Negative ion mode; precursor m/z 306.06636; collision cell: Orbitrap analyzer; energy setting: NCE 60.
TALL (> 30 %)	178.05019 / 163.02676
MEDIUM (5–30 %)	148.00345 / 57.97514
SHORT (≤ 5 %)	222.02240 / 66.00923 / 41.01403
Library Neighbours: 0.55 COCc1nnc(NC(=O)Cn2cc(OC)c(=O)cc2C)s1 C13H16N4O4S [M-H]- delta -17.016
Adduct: [M-H]-
Formula: C12H13N5O3S
Precursor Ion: C12H12N5O3S-
Smiles: COc1cc(-c2nnc3sc(N)nn23)cc(OC)c1OC
